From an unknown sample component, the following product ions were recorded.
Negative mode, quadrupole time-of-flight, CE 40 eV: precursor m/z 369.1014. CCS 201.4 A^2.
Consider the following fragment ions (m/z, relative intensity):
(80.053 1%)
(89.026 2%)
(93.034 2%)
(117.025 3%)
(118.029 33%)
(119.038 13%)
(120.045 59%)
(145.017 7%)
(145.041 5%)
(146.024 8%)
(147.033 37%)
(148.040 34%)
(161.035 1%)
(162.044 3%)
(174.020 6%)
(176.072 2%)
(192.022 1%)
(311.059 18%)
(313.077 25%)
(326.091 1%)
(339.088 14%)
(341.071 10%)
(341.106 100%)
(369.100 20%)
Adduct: [M-H]-
Formula: C20H19ClN2O3
Groups: amide, lactam, benzene ring, aryl chloride
Smiles: O=C1COc2ccc(C(=O)NC(c3ccc(Cl)cc3)C3CCC3)cc2N1
